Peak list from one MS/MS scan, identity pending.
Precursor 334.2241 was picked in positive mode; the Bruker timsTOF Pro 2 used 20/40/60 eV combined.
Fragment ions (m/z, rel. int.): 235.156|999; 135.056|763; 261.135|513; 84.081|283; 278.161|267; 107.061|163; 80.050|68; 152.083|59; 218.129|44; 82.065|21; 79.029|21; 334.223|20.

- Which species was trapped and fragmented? [M+H]+
- Formula: C17H27N5O2
- Structure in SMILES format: CCc1ncncc1C(=O)NC1CCN(C(=O)NC(C)(C)C)CC1
